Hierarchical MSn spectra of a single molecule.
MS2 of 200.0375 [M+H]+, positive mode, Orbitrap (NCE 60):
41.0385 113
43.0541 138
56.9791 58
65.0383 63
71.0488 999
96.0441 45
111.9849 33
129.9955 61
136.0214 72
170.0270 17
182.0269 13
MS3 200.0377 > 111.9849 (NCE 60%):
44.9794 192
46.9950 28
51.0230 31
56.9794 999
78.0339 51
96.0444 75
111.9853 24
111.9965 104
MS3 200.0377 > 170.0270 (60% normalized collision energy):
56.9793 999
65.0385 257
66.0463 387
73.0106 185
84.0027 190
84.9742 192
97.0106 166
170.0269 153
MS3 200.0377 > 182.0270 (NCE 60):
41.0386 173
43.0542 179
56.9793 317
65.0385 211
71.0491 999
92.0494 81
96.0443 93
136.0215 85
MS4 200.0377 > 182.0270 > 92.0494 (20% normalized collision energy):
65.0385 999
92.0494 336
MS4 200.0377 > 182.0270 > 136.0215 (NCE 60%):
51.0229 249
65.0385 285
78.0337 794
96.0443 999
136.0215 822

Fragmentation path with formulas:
C8H10NO3S+ -(C4H8O2)-> C4H2NOS+
C8H10NO3S+ -(CH2O)-> C7H8NO2S+
C8H10NO3S+ -(H2O)-> C8H8NO2S+ -(CH2O2)-> C7H6NS+
- Neutral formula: C8H9NO3S
- SMILES: c1(C2CCCO2)nc(C(=O)O)cs1
